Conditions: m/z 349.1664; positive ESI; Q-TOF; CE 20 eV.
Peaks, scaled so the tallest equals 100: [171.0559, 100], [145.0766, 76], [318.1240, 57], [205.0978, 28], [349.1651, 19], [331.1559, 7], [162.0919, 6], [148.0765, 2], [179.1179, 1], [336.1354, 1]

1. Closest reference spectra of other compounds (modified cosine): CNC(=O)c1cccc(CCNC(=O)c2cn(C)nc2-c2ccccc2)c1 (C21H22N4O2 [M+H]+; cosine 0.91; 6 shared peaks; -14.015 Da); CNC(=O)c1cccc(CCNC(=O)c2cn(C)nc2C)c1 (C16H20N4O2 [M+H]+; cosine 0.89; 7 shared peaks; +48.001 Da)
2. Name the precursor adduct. [M+H]+
3. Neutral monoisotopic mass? 348.1586
4. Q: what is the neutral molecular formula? C20H20N4O2
5. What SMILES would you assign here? CNC(=O)c1cccc(CCNC(=O)c2c[nH]nc2-c2ccccc2)c1
